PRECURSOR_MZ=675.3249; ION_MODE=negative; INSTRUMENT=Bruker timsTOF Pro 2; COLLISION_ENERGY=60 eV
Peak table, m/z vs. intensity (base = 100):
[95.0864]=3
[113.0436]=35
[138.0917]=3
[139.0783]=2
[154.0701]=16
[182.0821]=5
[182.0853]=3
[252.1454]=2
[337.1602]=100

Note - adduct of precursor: [2M-H]-. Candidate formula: C17H26N2O3S. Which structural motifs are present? carboxylic acid; amide; piperidine; thiazole. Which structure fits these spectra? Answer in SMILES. Cc1nc(CC(C)C)c(C(=O)N2CCC(CCC(=O)O)CC2)s1.
